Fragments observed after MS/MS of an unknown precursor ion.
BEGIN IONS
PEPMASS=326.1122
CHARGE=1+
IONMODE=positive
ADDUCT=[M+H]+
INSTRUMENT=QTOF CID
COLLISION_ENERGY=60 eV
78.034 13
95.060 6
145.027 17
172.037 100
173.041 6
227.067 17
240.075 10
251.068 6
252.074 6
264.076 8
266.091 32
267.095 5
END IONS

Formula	C15H14F3N3O2
Smiles	COC(=O)C1CCc2nnc(-c3cccc(C(F)(F)F)c3)n2C1
Name	methyl 3-[3-(trifluoromethyl)phenyl]-5H,6H,7H,8H-[1,2,4]triazolo[4,3-a]pyridine-6-carboxylate
